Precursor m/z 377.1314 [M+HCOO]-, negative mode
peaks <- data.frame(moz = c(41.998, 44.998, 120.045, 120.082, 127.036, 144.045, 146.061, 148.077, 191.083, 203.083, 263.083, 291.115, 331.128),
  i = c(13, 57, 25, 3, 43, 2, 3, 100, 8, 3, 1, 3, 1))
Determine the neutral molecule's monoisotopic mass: 332.1336
Formula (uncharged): C18H18F2N2O2
Characteristic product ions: 41.998 = cyanate
Putative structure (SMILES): O=C(NCCc1cccc(F)c1F)c1cc(=O)[nH]c2c1CCCC2
Instrument: Orbitrap ID-X
CE: NCE 60%
